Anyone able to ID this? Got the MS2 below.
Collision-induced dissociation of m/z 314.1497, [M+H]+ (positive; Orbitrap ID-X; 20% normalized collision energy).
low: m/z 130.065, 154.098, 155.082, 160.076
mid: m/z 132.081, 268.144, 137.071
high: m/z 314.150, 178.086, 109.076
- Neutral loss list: CH2O2 (formic acid (or H2O + CO)) to 268.144
- Anyone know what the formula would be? C17H19N3O3
- Calc. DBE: 10
- Putative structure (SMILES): Cc1n[nH]c(C)c1CC(=O)N1Cc2ccccc2C(C(=O)O)C1
